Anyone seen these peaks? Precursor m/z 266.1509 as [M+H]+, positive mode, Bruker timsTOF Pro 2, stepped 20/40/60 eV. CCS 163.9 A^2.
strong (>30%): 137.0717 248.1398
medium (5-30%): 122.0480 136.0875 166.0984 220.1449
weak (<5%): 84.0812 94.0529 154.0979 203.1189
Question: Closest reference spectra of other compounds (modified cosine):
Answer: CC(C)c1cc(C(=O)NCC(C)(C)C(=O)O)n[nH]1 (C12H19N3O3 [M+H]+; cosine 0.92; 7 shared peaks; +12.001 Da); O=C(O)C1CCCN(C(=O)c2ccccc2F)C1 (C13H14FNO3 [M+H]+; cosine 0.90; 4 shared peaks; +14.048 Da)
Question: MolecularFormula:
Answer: C13H19N3O3
Question: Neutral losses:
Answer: H2O (water) to 248.1398; CH2O2 (formic acid (or H2O + CO)) to 220.1449
Question: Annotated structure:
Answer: CC(C)c1cc(C(=O)NCC2(C(=O)O)CCC2)n[nH]1
